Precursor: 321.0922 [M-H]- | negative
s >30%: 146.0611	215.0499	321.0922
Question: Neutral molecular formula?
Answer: C15H18N2O4S
Question: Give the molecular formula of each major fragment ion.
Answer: 146.0611 C9H8NO-
Question: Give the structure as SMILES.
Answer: O=C(NCc1cc2ccccc2o1)NCC1CCS(=O)(=O)C1
Question: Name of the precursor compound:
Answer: 1-[(1-benzofuran-2-yl)methyl]-3-[(1,1-dioxo-1lambda6-thiolan-3-yl)methyl]urea
Question: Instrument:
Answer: Bruker timsTOF Pro 2
Question: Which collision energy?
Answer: 20 eV
Question: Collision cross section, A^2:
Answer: 169.4
